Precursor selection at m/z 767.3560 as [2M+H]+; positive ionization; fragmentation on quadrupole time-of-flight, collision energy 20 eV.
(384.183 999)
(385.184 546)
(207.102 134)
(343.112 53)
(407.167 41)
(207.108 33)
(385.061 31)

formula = C22H25NO5
fragments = 384.183 C22H26NO5+; 207.102 C12H15O3+
smiles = N(C(=O)c1ccc(OCC(C)C)c(OC)c1)C1(C(=O)O)Cc2ccccc2C1
